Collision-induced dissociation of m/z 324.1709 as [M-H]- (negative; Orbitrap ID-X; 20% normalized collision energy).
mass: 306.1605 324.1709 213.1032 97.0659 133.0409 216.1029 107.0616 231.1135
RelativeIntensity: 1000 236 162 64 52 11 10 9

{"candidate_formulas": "C16H27ClF3N (-0.7 ppm), C19H23N3O2 (-2.6 ppm), C10H25FN7O2P (-3.0 ppm), C17H22F3N3 (+4.9 ppm); 14 CHNOPSFCl formulas within 5 ppm", "formula": "C19H23N3O2", "precursor_ion": "C19H22N3O2-", "neutral_losses": "H2O (water) to 306.1605", "class": "Benzene and substituted derivatives / Anilides", "smiles": "C(CCCC(=O)Nc1ccccc1N)CC(=O)Nc1ccccc1"}
